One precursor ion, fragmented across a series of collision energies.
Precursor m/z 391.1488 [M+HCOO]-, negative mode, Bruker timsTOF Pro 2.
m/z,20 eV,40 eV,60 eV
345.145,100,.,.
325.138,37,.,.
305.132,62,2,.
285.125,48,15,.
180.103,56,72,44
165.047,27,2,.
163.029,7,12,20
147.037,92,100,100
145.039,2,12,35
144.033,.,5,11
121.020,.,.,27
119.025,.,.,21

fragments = 345.145 C16H20F3N2O3-, 165.047 C8H6FN2O-, 145.039 C8H5N2O-, 119.025 C6H3N2O-
formula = C16H21F3N2O3
smiles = CCC1OCCCC1C(=O)NCc1ccncc1OCC(F)(F)F
